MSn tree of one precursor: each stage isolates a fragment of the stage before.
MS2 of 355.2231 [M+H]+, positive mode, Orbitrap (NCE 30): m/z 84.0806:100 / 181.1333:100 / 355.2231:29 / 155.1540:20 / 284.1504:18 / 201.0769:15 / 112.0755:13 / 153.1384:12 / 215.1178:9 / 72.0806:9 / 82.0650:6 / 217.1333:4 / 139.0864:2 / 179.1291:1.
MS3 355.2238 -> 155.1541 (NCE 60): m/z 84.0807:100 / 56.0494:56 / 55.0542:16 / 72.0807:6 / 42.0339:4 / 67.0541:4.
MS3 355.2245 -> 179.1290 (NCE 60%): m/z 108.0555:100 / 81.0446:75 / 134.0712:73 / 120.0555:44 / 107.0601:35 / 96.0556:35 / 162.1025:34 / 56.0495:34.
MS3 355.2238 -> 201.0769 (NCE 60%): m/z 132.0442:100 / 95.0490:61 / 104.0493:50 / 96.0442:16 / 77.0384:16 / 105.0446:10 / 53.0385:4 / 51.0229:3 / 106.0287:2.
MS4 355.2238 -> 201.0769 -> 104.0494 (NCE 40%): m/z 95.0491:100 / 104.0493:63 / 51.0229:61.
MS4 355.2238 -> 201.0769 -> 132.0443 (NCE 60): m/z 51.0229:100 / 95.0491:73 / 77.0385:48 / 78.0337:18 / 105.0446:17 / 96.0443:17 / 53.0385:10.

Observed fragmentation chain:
C19H27N6O+ -(C10H8N4O)-> C9H19N2+
C19H27N6O+ -(C9H18N2)-> C10H9N4O+ -(C3H3N3O)-> C7H6N+
C19H27N6O+ -(C9H18N2)-> C10H9N4O+ -(C2H3N3)-> C8H6NO+
1. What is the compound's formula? C19H26N6O
2. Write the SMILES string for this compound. O=C(Nc1cccc(Cn2cncn2)c1)N1CCCC(N2CCCC2)C1
